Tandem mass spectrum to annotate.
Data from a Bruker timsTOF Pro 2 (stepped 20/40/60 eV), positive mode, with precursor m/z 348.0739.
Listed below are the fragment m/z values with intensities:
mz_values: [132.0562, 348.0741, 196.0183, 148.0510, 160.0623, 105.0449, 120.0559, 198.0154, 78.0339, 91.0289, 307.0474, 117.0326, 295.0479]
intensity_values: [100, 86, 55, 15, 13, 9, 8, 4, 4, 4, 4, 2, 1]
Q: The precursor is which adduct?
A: [M+H]+
Q: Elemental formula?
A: C12H12F3N5O2S
Q: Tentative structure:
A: Cn1ncc2cc(S(=O)(=O)N(CCC#N)CC(F)(F)F)cnc21
Q: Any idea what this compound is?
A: N-(2-cyanoethyl)-1-methyl-N-(2,2,2-trifluoroethyl)-1H-pyrazolo[3,4-b]pyridine-5-sulfonamide
